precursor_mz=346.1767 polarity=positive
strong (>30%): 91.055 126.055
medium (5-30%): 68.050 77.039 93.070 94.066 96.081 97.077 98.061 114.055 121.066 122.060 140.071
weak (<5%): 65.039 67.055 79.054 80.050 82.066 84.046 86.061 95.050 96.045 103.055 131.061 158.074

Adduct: [M+H]+
Formula: C18H23N3O4
Fragments: 126.055 C6H8NO2+, 122.060 C7H8NO+, 121.066 C8H9O+, 114.055 C5H8NO2+, 97.077 C5H9N2+, 93.070 C7H9+, 91.055 C7H7+, 77.039 C6H5+
Diagnostic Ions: 77.039 = phenyl
Smiles: c1(C)ccc(OCC(=O)N2CC(N3CC(C(=O)NC)CC3=O)C2)cc1
Instrument: Bruker timsTOF Pro 2
Collision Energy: 60 eV
Ccs: 188.0
